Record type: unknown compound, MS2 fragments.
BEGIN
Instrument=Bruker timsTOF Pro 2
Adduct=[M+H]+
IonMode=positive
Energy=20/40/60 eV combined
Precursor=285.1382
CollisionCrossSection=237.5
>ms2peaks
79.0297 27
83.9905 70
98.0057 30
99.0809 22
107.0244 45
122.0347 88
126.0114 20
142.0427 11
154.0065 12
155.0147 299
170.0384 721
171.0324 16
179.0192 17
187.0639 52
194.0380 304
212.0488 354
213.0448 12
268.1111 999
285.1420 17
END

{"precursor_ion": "C12H21N4O2S+", "fragments": "268.1111 C12H18N3O2S+, 212.0488 C8H10N3O2S+, 194.0380 C8H8N3OS+, 170.0384 C6H8N3OS+, 122.0347 C5H4N3O+", "neutral_losses": "H3N (ammonia) to 268.1111", "formula": "C12H20N4O2S", "smiles": "C(C)(C)(C)CC(=O)Nc1c(C(N)=O)c(SC)nn1C"}
